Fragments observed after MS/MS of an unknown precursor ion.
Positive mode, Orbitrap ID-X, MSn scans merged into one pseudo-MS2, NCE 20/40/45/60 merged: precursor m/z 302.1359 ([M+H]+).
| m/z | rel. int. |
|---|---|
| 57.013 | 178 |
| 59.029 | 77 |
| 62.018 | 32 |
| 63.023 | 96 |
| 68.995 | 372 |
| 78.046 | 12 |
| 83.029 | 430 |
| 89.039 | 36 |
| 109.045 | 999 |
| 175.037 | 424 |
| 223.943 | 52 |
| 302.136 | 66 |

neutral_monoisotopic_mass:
301.1290
Deduce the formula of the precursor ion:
C15H19F3NO2+
What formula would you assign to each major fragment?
175.037 C8H6F3O+; 68.995 CF3+; 63.023 C5H3+
m/z 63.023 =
C5H3+
Which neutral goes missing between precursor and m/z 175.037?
C7H13NO
State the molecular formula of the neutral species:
C15H18F3NO2
Hydrogen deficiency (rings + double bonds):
6
What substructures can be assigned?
alcohol; tertiary amine; benzene ring; piperidine; pyrrolidine; trifluoromethyl
Resolved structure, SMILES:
OC1CC2CCC(C1)N2Cc1ccc(OC(F)(F)F)cc1
Proposed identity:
8-{[4-(trifluoromethoxy)phenyl]methyl}-8-azabicyclo[3.2.1]octan-3-ol
